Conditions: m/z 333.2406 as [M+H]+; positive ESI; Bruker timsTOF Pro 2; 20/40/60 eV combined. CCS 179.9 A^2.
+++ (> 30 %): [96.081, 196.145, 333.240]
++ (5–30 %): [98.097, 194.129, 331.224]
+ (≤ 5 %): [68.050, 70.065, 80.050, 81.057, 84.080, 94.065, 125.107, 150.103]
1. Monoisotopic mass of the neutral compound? 332.2325
2. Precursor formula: C17H29N6O+
3. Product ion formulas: 196.145 C10H18N3O+, 194.129 C10H16N3O+, 98.097 C6H12N+, 96.081 C6H10N+
4. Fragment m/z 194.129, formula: C10H16N3O+
5. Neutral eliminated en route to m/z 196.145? C7H11N3
6. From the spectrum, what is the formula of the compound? C17H28N6O
7. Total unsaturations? 7
8. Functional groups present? lactam; secondary amine; tertiary amine; piperidine; piperazine
9. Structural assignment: C1CCCc2nnc(CN3CCCC(N4CCNCC4=O)C3)n2C1
